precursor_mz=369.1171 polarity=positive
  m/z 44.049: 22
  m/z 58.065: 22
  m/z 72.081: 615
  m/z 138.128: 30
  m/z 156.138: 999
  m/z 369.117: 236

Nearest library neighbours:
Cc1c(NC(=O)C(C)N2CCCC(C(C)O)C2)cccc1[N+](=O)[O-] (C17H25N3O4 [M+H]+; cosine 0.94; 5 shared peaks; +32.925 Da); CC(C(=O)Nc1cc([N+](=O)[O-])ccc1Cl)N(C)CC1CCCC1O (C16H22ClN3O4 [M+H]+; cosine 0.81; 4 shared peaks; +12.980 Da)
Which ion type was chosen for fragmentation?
[M+H]+
Assigned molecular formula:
C17H25BrN2O2
Best-matching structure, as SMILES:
Cc1cc(NC(=O)C(C)N2CCCC(C(C)O)C2)ccc1Br
MS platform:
Orbitrap ID-X
CE:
merged NCE 20/30/60
